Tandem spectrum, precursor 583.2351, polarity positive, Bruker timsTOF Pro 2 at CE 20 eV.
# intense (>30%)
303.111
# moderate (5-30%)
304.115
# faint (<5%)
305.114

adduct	[2M+Na]+
formula	C14H17FN2O3
precursor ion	C28H34F2N4NaO6+
fragments	303.111 C14H17FN2NaO3+
